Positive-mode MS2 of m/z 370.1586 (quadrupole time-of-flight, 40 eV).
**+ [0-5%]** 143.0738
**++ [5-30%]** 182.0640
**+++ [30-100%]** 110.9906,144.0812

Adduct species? [M+H]+. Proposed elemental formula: C20H23N3O2S. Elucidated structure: CC(C)C(NC(=O)c1cccs1)C(=O)NCCc1c[nH]c2ccccc12.
